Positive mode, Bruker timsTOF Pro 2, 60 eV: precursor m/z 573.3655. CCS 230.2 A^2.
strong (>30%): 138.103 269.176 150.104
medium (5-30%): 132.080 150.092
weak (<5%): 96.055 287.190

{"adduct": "[2M+H]+", "formula": "C16H22N4O", "fragments": "269.176 C16H21N4+; 150.104 C8H12N3+; 150.092 C9H12NO+; 138.103 C7H12N3+; 132.080 C9H10N+", "rdbe": "8", "smiles": "Cc1ccc(CO)cc1NCc1nnc2n1CCCCC2", "name": "{4-methyl-3-[({5H,6H,7H,8H,9H-[1,2,4]triazolo[4,3-a]azepin-3-yl}methyl)amino]phenyl}methanol"}
